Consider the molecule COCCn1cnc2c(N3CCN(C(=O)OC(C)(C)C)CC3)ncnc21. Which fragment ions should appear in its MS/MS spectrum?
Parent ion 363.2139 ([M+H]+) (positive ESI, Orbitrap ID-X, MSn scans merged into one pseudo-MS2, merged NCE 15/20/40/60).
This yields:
30-100%	162.0773 [C7H8N5+], 220.1193 [C10H14N5O+], 263.1614 [C12H19N6O+]
5-30%	59.0490 [C3H7O+], 70.0650 [C4H8N+], 119.0351 [C5H3N4+], 194.1036 [C8H12N5O+], 307.1515 [C13H19N6O3+]
